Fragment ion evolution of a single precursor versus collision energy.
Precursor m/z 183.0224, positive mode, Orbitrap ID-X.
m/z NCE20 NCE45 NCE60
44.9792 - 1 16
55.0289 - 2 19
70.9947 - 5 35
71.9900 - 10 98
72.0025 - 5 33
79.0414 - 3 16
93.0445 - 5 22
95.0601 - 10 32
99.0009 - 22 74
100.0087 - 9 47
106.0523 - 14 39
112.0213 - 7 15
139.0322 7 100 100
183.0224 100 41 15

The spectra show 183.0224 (C7H7N2O2S+) as the strongest signal at low energy, with 139.0322 (C6H7N2S+) taking its place at high energy.
1. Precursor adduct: [M+H]+
2. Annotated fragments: 139.0322 C6H7N2S+
3. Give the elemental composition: C7H6N2O2S
4. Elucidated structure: Cc1csc2ncc(C(=O)O)n12
